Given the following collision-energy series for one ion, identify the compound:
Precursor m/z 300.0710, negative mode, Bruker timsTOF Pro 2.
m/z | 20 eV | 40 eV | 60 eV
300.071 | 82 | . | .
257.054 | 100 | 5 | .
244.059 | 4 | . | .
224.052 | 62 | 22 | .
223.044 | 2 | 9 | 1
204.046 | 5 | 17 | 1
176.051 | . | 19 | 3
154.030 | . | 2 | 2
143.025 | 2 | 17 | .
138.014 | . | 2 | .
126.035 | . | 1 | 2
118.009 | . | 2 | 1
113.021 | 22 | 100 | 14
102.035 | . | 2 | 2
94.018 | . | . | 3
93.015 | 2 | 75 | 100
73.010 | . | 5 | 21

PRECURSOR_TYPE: [M-H]-
Best-fit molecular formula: C14H9F2N5O
Annotated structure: O=C(Nc1ccccc1-c1nn[nH]n1)c1cc(F)ccc1F
